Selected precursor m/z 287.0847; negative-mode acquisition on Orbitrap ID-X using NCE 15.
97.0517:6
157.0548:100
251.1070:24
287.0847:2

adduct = [M+Cl]-
neutral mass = 252.1157
candidate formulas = C10H16N6S (-1.7 ppm), C7H14F2N6O2 (+2.7 ppm), C11H22Cl2N2 (-2.8 ppm), C14H17FO3 (-3.5 ppm); 10 CHNOPSFCl formulas within 5 ppm
formula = C10H16N6S
smiles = CN=C(NC#N)NCCSCc1nc[nH]c1C
name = cimetidine
